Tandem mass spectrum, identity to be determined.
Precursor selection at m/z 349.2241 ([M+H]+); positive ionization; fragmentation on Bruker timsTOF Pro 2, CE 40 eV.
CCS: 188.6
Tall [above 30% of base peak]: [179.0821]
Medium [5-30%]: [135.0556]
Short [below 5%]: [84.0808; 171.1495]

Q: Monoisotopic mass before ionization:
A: 348.2161
Q: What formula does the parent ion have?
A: C18H29N4O3+
Q: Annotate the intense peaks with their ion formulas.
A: 179.0821 C9H11N2O2+, 135.0556 C7H7N2O+, 84.0808 C5H10N+
Q: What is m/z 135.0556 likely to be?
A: C7H7N2O+
Q: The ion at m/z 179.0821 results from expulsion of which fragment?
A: C9H18N2O
Q: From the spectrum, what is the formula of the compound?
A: C18H28N4O3
Q: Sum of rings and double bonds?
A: 7
Q: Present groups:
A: amide, lactam, piperazine, pyrazole
Q: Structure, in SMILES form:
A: CC1Cc2c(C(=O)N3CC(=O)N(C(C)C)C(C)(C)C3)n[nH]c2C(C)O1
